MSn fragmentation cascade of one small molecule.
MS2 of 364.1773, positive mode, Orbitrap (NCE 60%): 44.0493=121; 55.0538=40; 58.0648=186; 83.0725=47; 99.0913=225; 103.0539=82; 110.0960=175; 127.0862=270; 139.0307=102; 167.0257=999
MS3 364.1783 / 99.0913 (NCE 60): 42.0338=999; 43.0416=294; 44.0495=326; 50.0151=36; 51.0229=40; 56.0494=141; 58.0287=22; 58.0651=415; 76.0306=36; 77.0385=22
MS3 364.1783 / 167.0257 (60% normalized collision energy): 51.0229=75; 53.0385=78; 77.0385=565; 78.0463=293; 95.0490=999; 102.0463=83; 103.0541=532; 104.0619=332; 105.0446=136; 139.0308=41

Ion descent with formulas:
C19H27ClN3O2+, minus C14H16ClNO2 gives C5H11N2+
C19H27ClN3O2+, minus C10H19N3O gives C9H8ClO+
- Which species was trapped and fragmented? [M+H]+
- Suggest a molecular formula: C19H26ClN3O2
- Suggested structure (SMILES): Cc1cc(Cl)c(C(=O)NC2CCN(C3CCN(C)C3=O)CC2)cc1C
